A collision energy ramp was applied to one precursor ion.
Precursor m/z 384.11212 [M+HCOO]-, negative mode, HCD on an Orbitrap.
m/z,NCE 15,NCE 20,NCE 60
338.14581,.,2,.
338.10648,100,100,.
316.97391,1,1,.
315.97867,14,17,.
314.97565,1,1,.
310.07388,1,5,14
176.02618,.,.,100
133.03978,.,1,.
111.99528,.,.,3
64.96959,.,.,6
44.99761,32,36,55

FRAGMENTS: 338.10648 C19H17ClN3O-; 310.07388 C17H13ClN3O-
FORMULA: C19H18ClN3O
SMILES: CCn1cc(-c2ccc(Cl)cc2)cc1C(=O)NCc1cccnc1
NAME: 4-(4-CHLOROPHENYL)-1-ETHYL-N-[(PYRIDIN-3-YL)METHYL]-1H-PYRROLE-2-CARBOXAMIDE
